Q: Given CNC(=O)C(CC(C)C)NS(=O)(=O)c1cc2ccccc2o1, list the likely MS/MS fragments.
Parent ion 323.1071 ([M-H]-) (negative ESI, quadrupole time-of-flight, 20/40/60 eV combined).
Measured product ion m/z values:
77.9658:5.0,82.0665:2.9,117.0349:37.9,131.0379:46.0,138.0803:3.5
141.1035:7.9,146.0613:3.9,153.1036:65.7,180.9968:3.1,196.0075:8.3
259.1450:13.5,323.1076:100.0
